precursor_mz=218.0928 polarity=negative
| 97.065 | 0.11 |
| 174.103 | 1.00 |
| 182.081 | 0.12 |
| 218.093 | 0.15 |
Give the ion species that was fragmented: [M-H]-. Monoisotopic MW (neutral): 219.1008. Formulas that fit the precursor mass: C6H14ClN7 (+0.7 ppm), C6H13F4N3O (+2.7 ppm), C11H13N3O2 (-3.2 ppm). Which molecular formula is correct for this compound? C11H13N3O2. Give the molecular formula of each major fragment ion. 174.103 C10H12N3-. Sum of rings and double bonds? 7. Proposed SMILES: CCC(C)n1ncc2cc(C(=O)O)cnc21. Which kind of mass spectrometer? Orbitrap ID-X. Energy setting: 20% (normalized).
